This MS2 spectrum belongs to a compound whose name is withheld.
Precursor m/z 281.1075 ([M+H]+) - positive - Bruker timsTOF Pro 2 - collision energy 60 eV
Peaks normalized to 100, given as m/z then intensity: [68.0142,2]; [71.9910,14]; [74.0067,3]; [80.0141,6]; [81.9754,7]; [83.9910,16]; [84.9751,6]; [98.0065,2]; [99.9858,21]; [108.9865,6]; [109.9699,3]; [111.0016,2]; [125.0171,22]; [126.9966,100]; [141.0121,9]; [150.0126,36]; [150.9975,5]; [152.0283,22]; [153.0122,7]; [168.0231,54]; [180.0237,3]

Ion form [M+H]+; neutral M computed as 281.1075 - 1.0073 = 280.1002.
Mass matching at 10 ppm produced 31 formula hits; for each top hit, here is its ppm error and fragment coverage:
C12H16N4O2S +3.0 ppm, 95%
C11H18ClFN2O3 +4.4 ppm, 76%
C7H17ClN8S +6.0 ppm, 80%
Fragment-based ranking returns C12H16N4O2S; error = +3.0 ppm, RDBE = 7.
MS2 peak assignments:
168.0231 C6H6N3OS+, loss of C6H11NO
152.0283 C6H6N3S+, loss of C6H11NO2
150.9975 C6H3N2OS+, loss of C6H14N2O
150.0126 C6H4N3S+, loss of C6H13NO2
Substructures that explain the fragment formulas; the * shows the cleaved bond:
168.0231 *n1cnc2snc(C)c2c1=O
These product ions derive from CCC(C)NC(=O)Cn1cnc2snc(C)c2c1=O, molecular formula C12H16N4O2S.
